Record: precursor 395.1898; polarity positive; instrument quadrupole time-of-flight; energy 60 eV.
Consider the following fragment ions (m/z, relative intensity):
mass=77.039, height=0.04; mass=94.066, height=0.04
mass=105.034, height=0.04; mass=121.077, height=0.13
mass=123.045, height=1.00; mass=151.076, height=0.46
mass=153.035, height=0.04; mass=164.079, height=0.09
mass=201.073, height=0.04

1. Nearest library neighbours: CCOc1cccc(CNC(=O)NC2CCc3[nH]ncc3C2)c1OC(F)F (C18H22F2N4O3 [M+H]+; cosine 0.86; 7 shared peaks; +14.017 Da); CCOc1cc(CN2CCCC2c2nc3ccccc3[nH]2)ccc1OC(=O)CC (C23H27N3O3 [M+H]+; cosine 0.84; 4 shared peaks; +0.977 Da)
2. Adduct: [M+H]+
3. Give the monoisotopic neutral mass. 394.1816
4. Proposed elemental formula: C19H24F2N4O3
5. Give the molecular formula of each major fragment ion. 201.073 C10H11F2O2+; 121.077 C7H9N2+; 105.034 C7H5O+; 77.039 C6H5+
6. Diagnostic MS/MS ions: 77.039 = phenyl
7. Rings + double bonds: 9
8. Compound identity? 1-{[4-(difluoromethoxy)-3-ethoxyphenyl]methyl}-1-methyl-3-(4,5,6,7-tetrahydro-1H-indazol-5-yl)urea
9. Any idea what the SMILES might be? C1c2cn[nH]c2CCC1NC(=O)N(C)Cc1ccc(OC(F)F)c(OCC)c1
